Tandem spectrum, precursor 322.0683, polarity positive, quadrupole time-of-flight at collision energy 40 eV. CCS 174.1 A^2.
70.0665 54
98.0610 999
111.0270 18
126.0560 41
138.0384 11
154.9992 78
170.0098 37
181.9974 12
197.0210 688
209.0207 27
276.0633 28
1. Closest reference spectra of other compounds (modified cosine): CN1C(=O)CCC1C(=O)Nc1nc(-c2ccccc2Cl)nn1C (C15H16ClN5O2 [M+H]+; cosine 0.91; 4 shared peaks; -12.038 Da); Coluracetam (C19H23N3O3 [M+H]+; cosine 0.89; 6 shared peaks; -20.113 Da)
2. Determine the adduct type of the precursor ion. [M+H]+
3. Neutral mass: 321.0606
4. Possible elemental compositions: C9H18F2NO5PS (-0.4 ppm), C14H15N3O2S2 (+1.4 ppm), C8H21Cl2N5S2 (-1.6 ppm), C11H17Cl2N5S (+8.9 ppm); 74 CHNOPSFCl formulas within 10 ppm
5. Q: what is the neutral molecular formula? C14H15N3O2S2
6. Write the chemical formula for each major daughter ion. 197.0210 C8H9N2S2+, 126.0560 C6H8NO2+, 98.0610 C5H8NO+, 70.0665 C4H8N+
7. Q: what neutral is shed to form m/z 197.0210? C6H7NO2
8. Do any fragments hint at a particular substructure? 70.0665 = pyrrolinium (proline/pyrrolidine immonium)
9. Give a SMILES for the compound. Cc1ccc(-c2csc(NC(=O)CN3CCCC3=O)n2)s1
